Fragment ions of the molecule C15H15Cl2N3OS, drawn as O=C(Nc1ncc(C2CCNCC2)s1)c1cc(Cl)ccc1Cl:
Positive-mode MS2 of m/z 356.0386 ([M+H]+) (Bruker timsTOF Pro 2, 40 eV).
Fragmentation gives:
# Strong (> 30 %)
172.9569
# Medium (5–30 %)
108.0818 144.9614 [C6H3Cl2+] 167.0641 [C8H11N2S+]
# Weak (≤ 5 %)
84.0820 [C5H10N+] 189.9835 82.0662 [C5H8N+] 91.0554
